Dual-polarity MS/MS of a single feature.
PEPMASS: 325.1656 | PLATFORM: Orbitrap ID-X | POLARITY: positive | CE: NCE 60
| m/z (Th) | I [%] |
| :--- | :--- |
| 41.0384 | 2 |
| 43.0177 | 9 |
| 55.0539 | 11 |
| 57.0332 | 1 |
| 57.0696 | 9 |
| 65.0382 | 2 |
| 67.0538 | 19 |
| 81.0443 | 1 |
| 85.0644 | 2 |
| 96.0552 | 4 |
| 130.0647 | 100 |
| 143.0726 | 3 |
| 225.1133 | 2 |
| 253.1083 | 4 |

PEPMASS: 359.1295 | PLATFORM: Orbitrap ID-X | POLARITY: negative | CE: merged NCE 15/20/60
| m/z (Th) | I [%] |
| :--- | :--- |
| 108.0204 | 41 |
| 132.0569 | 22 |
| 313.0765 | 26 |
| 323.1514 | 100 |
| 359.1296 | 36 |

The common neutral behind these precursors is 324.1583 from 325.1656 as [M+H]+, 324.1601 from 359.1295 as [M+Cl]-.
Formula: C18H20N4O2. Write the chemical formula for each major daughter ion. from the [M+Cl]- precursor, 323.1514 C18H19N4O2-; 132.0569 C7H6N3-; 108.0204 C4H2N3O-. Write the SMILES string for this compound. C1(n2cc(NC(=O)Cn3ccc4ccccc43)cn2)CCOCC1.
